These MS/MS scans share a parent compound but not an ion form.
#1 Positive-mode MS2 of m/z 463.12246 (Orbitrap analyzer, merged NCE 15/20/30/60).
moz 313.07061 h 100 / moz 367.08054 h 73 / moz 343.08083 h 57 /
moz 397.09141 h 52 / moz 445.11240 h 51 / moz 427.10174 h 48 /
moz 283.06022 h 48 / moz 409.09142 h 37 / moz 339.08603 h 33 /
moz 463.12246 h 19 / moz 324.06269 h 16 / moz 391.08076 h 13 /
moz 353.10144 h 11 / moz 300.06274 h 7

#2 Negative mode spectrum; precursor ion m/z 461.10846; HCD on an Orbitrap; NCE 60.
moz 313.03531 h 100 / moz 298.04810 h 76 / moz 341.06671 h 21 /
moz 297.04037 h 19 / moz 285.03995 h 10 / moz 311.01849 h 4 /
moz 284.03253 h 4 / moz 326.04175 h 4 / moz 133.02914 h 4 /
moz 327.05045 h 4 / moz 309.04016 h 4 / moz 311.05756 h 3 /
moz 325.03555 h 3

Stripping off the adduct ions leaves 462.1152 from 463.12246 as [M+H]+, 462.1157 from 461.10846 as [M-H]-.
1. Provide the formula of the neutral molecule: C22H22O11
2. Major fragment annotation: from the [M+H]+ precursor, 445.11240 C22H21O10+; 397.09141 C21H17O8+; 367.08054 C20H15O7+; 343.08083 C18H15O7+; 313.07061 C17H13O6+
3. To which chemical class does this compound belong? Phenylpropanoids and polyketides > Flavonoids
4. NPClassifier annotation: Shikimates and Phenylpropanoids; Flavonoids; Flavones
5. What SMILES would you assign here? COc1cc2oc(-c3ccc(O)c(O)c3)cc(=O)c2c(O)c1C1OC(CO)C(O)C(O)C1O
6. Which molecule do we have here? Swertiajaponin
